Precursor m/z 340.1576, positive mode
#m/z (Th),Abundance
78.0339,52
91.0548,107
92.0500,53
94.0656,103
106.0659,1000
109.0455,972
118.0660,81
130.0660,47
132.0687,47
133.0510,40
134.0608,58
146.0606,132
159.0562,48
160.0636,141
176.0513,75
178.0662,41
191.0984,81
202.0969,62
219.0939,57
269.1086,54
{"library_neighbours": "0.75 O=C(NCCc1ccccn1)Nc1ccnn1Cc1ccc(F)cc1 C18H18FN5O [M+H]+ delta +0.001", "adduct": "[M+H]+", "neutral_mass": "339.1495", "candidate_formulas": "C18H18FN5O (+2.3 ppm), C15H24F3NO2S (+6.9 ppm), C13H27ClN3O3P (+7.3 ppm); 41 CHNOPSFCl formulas within 10 ppm", "formula": "C18H18FN5O", "diagnostic_ions": "109.0455 = fluorobenzyl, 91.0548 = benzyl/tropylium", "groups": "amide, benzene ring, pyridine, aryl fluoride", "smiles": "CN(CCc1ccccn1)C(=O)c1cn(Cc2cccc(F)c2)nn1", "name": "1-[(3-fluorophenyl)methyl]-N-methyl-N-[2-(pyridin-2-yl)ethyl]-1H-1,2,3-triazole-4-carboxamide", "instrument": "Bruker timsTOF Pro 2", "collision_energy": "40 eV", "ccs": "184.4"}
